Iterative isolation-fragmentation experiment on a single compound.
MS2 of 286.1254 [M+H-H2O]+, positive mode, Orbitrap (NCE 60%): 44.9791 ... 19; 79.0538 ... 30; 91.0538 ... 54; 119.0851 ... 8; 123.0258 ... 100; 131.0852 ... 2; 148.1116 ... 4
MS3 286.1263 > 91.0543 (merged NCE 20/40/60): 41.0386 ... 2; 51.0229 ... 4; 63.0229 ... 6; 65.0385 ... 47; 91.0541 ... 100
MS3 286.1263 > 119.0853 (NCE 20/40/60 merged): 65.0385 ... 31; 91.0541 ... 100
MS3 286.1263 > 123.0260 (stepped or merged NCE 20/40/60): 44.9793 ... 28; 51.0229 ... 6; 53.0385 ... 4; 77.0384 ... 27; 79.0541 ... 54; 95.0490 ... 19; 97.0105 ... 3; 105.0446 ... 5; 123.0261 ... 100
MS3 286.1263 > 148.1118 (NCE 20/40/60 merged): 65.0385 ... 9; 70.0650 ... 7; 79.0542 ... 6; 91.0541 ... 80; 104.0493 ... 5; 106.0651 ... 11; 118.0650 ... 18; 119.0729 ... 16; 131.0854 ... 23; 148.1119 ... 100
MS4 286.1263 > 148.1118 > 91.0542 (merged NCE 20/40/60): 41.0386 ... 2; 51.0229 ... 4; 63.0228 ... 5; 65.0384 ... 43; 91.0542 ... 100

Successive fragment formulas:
C17H20NOS+ -(C10H13NOS)-> C7H7+
C17H20NOS+ -(C8H9NOS)-> C9H11+
C17H20NOS+ -(C10H13NO)-> C7H7S+
C17H20NOS+ -(C7H6OS)-> C10H14N+ -(C3H7N)-> C7H7+
1. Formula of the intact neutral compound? C17H21NO2S
2. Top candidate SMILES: CCC(C(=O)NCCC(O)c1cccs1)c1ccccc1
